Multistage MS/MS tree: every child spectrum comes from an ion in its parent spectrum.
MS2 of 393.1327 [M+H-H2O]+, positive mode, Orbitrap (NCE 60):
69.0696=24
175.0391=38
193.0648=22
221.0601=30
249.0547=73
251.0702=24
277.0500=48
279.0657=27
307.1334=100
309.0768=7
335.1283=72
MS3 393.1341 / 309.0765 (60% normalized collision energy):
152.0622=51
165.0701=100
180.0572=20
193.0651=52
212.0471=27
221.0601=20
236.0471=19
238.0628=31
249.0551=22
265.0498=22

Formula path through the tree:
C23H21O6+, minus C5H8O gives C18H13O5+
Elemental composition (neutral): C23H22O7
Which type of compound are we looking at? Phenylpropanoids and polyketides > Isoflavonoids > Rotenoids
Output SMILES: COc1ccc2c(c1CC=C(C)C)OC1COc3cc4c(cc3C1(O)C2=O)OCO4
Known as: Usararotenoid C
